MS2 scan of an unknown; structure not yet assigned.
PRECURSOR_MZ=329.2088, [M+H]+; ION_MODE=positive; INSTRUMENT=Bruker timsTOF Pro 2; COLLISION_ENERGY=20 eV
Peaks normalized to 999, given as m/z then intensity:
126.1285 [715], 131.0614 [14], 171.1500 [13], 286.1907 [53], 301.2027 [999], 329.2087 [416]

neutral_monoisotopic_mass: 328.2012
Main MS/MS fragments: 126.1285 C8H16N+
Composition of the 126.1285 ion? C8H16N+
Which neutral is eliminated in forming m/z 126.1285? C9H9N5O
What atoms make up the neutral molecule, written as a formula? C17H24N6O
Substructures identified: amide, tertiary amine, benzene ring
Identify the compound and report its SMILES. CC(C(=O)NCc1ccc(-c2nnn[nH]2)cc1)N1CCCCCC1
